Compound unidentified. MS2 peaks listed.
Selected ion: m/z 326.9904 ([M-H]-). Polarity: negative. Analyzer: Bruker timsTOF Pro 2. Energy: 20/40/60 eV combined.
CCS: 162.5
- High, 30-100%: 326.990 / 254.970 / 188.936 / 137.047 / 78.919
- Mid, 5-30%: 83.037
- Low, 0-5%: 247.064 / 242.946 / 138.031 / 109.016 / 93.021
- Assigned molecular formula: C11H10BrFN4O2
- Name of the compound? 2-(2-bromo-4-fluorophenoxy)-N-(4H-1,2,4-triazol-3-yl)propanamide
- What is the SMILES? c1(Br)cc(F)ccc1OC(C)C(=O)Nc1nnc[nH]1
